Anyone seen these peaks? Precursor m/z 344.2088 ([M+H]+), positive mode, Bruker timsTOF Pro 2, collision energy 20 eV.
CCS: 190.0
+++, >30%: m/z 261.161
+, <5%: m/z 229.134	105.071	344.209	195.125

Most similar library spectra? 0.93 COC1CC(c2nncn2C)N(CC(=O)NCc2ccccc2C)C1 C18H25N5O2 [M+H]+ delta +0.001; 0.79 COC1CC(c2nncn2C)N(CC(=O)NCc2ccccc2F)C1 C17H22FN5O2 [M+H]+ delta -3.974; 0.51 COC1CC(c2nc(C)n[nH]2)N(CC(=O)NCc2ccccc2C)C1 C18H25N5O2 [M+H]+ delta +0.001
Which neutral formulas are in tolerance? C12H31Cl2N7 (-0.8 ppm), C15H26FN5O3 (-1.3 ppm), C18H25N5O2 (+2.0 ppm); 29 CHNOPSFCl formulas within 10 ppm
Formula: C18H25N5O2
Annotate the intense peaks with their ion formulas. 261.161 C15H21N2O2+, 229.134 C14H17N2O+
Q: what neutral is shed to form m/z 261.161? C3H5N3
Predicted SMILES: COC1CC(c2nncn2C)N(CC(=O)NCc2cccc(C)c2)C1
Structure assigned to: 2-[(2S,4R)-4-methoxy-2-(4-methyl-4H-1,2,4-triazol-3-yl)pyrrolidin-1-yl]-N-[(3-methylphenyl)methyl]acetamide
